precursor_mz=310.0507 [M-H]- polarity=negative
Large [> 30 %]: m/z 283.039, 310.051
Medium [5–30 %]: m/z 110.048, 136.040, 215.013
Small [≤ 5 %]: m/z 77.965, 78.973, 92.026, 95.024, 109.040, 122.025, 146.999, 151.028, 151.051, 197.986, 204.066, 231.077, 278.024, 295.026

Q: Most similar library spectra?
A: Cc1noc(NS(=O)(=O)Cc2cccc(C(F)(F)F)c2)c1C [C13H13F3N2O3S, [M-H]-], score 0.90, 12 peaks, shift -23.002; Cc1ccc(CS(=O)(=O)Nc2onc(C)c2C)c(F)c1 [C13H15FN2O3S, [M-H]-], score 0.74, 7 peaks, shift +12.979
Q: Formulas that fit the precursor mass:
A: C12H13N3O5S (+1.2 ppm), C13H15ClN3O2P (-3.4 ppm), C9H11F6NO4 (-4.0 ppm), C10H10FN7O2S (-6.7 ppm), C8H14F5N3S2 (+9.8 ppm); 68 CHNOPSFCl formulas within 10 ppm
Q: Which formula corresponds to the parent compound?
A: C12H13N3O5S
Q: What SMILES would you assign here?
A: Cc1noc(NS(=O)(=O)Cc2cccc([N+](=O)[O-])c2)c1C
Q: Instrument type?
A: Bruker timsTOF Pro 2
Q: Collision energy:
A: 20/40/60 eV combined
Q: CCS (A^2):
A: 166.5
